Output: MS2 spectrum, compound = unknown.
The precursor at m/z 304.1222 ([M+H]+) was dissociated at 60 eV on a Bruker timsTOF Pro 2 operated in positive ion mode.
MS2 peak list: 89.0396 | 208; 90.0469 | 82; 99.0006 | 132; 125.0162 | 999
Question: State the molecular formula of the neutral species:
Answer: C16H18ClN3O
Question: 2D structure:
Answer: Clc1cccc(CN2CCC(Oc3cnccn3)CC2)c1
